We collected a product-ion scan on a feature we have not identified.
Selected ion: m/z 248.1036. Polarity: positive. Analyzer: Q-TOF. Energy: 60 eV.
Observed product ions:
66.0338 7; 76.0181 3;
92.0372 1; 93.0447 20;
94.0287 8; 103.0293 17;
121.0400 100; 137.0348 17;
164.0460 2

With [M+H]+ as the ion type, we get M = 248.1036 - 1.0073 = 247.0963.
Candidates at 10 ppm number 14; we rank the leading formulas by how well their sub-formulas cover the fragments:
C12H13N3O3 +2.6 ppm, 100%
C10H18NO4P -4.1 ppm, 98%
C11H18ClNO3 -4.8 ppm, 93%
Fragment-based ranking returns C12H13N3O3; error = +2.6 ppm, RDBE = 8.
Explained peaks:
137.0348 C6H5N2O2+, loss of C6H9NO
121.0400 C6H5N2O+, loss of C6H9NO2
103.0293 C6H3N2+, loss of C6H11NO3
94.0287 C5H4NO+, loss of C7H10N2O2
93.0447 C5H5N2+, loss of C7H9NO3
76.0181 C5H2N+, loss of C7H12N2O3
66.0338 C4H4N+, loss of C8H10N2O3
Fragment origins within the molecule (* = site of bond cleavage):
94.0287 *c1cncc(O)c1
76.0181 *c1cncc(*)c1
Confirmed: C1(c2nc(-c3cncc(O)c3)no2)CCCCO1 (C12H13N3O3).
